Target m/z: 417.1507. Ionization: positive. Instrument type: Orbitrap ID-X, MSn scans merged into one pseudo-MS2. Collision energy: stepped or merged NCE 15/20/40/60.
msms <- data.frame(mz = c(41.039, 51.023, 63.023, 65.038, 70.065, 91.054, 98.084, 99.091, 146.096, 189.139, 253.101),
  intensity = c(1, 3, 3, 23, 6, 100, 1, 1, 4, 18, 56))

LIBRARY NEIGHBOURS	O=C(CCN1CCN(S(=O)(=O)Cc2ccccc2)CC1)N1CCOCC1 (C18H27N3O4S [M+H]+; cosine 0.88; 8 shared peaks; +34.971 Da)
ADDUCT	[M+H]+
NEUTRAL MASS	416.1431
FORMULA	C19H21FN6O2S
PRECURSOR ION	C19H22FN6O2S+
FRAGMENTS	253.101 C12H17N2O2S+, 91.054 C7H7+, 70.065 C4H8N+, 65.038 C5H5+
SMILES	O=S(=O)(Cc1ccccc1)N1CCN(Cc2nnnn2-c2cccc(F)c2)CC1
